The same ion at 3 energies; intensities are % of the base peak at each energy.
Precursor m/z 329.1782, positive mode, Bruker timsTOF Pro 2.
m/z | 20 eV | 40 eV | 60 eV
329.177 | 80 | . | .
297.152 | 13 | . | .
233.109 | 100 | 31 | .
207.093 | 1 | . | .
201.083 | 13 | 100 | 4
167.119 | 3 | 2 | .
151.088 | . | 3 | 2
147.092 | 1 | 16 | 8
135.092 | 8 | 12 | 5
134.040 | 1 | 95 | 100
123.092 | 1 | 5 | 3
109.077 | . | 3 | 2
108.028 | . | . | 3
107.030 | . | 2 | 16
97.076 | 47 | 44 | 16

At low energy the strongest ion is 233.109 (C13H14FN2O+), but at high energy 134.040 (C8H5FN+) outgrows it.
1. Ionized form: [M+H]+
2. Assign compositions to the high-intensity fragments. 297.152 C17H18FN4+, 233.109 C13H14FN2O+, 201.083 C12H10FN2+, 134.040 C8H5FN+, 107.030 C7H4F+, 97.076 C5H9N2+
3. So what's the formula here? C18H21FN4O
4. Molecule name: 3-{[(2S,4R)-2-(4,5-dimethyl-1H-imidazol-2-yl)-4-methoxypyrrolidin-1-yl]methyl}-2-fluorobenzonitrile
5. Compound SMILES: COC1CC(c2nc(C)c(C)[nH]2)N(Cc2cccc(C#N)c2F)C1
